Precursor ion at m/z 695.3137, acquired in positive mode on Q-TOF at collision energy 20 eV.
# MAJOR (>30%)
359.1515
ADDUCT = [2M+Na]+
NEUTRAL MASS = 336.1620
FORMULA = C16H24N4O2S
FRAGMENTS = 359.1515 C16H24N4NaO2S+
